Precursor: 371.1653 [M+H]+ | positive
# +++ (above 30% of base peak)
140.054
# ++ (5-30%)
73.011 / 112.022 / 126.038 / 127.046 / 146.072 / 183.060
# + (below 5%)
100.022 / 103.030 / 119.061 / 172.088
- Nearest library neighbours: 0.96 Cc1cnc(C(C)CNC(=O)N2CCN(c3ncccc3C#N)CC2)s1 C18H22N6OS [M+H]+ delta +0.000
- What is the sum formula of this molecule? C18H22N6OS
- Write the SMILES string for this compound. n1cc(C#N)ccc1N1CCN(C(=O)NCC(C)c2ncc(C)s2)CC1
- Which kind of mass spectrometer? Bruker timsTOF Pro 2
- Which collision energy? 60 eV
- Collision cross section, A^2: 181.8
